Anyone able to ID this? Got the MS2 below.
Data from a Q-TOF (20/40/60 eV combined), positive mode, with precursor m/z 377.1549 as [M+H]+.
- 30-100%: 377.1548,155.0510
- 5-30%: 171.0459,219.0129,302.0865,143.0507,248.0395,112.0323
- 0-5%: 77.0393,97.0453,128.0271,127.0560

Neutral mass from [M+H]+: 377.1549 - 1.0073 = 376.1476 Da.
Accurate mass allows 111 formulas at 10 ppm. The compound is C16H25FN2O5S (+2.1 ppm, 5 rings plus double bonds).
Main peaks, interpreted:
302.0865 C13H17FNO4S+, loss of C3H9NO
248.0395 C9H11FNO4S+, loss of C7H15NO
219.0129 C8H8FO4S+, loss of C8H18N2O
155.0510 C8H8FO2+, loss of C8H18N2O3S
143.0507 C7H8FO2+, loss of C9H18N2O3S
112.0323 C6H5FO+, loss of C10H21N2O4S
97.0453 C6H6F+, loss of C10H20N2O5S
The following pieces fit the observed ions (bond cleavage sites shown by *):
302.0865 *C1CCN(S(=O)(=O)c2cc(OC)c(OC)cc2F)CC1
219.0129 *S(=O)(=O)c1cc(OC)c(OC)cc1F
155.0510 *c1cc(OC)c(OC)cc1F
Pretty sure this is 2-{[1-(2-fluoro-4,5-dimethoxybenzenesulfonyl)piperidin-4-yl](methyl)amino}ethan-1-ol, C16H25FN2O5S, SMILES COc1cc(F)c(S(=O)(=O)N2CCC(N(C)CCO)CC2)cc1OC.
